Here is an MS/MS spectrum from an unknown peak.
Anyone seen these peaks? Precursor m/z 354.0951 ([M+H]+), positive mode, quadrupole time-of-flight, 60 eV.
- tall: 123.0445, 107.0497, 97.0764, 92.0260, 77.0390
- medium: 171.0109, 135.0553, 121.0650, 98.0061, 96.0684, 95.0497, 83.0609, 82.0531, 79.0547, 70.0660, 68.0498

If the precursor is [M+H]+, then M = 354.0951 - 1.0073 = 353.0878 Da.
Taking C15H19N3O3S2 from the 99 candidates at 10 ppm (+2.9 ppm error, RDBE 8).
Working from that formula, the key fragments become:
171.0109 C7H7O3S+, loss of C8H13N3S
107.0497 C7H7O+, loss of C8H13N3O2S2
98.0061 C4H4NS+, loss of C11H16N2O3S
97.0764 C5H9N2+, loss of C10H11NO3S2
83.0609 C4H7N2+, loss of C11H13NO3S2
82.0531 C4H6N2+, loss of C11H14NO3S2
77.0390 C6H5+, loss of C9H15N3O3S2; phenyl
Interpreted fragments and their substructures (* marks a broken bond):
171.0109 *S(=O)(=O)c1ccc(OC)cc1
107.0497 *c1ccc(OC)cc1
98.0061 *Cc1nccs1
97.0764 *CN1CCN(*)CC1
Our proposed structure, COc1ccc(S(=O)(=O)N2CCN(Cc3nccs3)CC2)cc1, matches the formula C15H19N3O3S2.
